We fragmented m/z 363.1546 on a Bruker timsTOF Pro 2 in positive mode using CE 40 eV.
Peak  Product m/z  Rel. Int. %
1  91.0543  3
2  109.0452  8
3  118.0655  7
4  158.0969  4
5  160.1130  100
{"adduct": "[M+H]+", "formula": "C19H23FN2O2S", "precursor_ion": "C19H24FN2O2S+", "fragments": "158.0969 C11H12N+; 118.0655 C8H8N+; 109.0452 C7H6F+", "diagnostic_ions": "109.0452 = fluorobenzyl; 91.0543 = benzyl/tropylium", "rdbe": "9", "groups": "aniline nitrogen, sulfonamide, benzene ring, pyrrolidine, aryl fluoride", "smiles": "CN(Cc1ccccc1N1CCCC1)S(=O)(=O)Cc1ccc(F)cc1"}
